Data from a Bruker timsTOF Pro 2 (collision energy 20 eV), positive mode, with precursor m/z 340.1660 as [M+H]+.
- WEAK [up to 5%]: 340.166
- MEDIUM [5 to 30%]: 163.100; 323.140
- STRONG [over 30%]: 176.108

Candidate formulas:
C19H21N3O3 (+1.3 ppm), C15H25F3NO2P (+3.6 ppm), C16H31Cl2NS (+9.7 ppm); 45 CHNOPSFCl formulas within 10 ppm
Which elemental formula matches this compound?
C19H21N3O3
Fragmentation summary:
323.140 C19H19N2O3+, 176.108 C11H14NO+, 163.100 C10H13NO+
What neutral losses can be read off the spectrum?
H3N (ammonia) to 323.140
Calculate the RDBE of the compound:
11
Structure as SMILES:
O=C(N)c1ccccc1NC(=O)CN1CC(CC)Oc2ccccc21
Name:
2-[2-(2-ethyl-3,4-dihydro-2H-1,4-benzoxazin-4-yl)acetamido]benzamide
